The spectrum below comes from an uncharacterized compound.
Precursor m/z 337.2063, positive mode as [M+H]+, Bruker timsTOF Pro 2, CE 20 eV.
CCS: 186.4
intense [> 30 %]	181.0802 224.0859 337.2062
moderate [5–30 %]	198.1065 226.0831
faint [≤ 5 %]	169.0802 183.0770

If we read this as [M+H]+, the neutral should be 337.2063 - 1.0073 = 336.1990 Da.
Q: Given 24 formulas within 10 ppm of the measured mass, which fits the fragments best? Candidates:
C17H28N4OS +1.9 ppm, 95%
C14H26F2N4O3 +5.1 ppm, 95%
C19H29ClN2O +6.5 ppm, 95%
No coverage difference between C17H28N4OS and C14H26F2N4O3 was observed; formula = C17H28N4OS (+1.9 ppm, RDBE 6).
The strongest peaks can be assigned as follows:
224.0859 C10H14N3OS+, loss of C7H15N
198.1065 C9H16N3S+, loss of C8H13NO
181.0802 C9H13N2S+, loss of C8H16N2O
Substructure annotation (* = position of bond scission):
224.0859 *C(=O)NCCc1csc(N2CCCC2)n1
198.1065 *NCCc1csc(N2CCCC2)n1
181.0802 *CCc1csc(N2CCCC2)n1
Result: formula C17H28N4OS, SMILES CC1CCCC(NC(=O)NCCc2csc(N3CCCC3)n2)C1
Isomers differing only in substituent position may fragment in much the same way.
